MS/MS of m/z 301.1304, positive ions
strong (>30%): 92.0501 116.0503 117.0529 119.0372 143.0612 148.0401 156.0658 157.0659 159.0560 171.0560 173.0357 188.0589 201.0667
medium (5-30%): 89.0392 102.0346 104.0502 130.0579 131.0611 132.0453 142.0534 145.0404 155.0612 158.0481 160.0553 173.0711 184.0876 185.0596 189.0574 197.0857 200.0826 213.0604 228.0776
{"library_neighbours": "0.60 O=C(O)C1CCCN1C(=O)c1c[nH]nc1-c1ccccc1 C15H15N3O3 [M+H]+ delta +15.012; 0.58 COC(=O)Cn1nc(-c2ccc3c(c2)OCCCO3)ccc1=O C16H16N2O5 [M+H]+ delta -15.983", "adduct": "[M+H]+", "neutral_mass": "300.1222", "formula": "C15H16N4O3", "smiles": "c1(C)cc(Nc2ccc3c(c2)oc(=O)n3C)nc(COC)n1", "instrument": "Bruker timsTOF Pro 2", "collision_energy": "60 eV", "ccs": "176.2"}
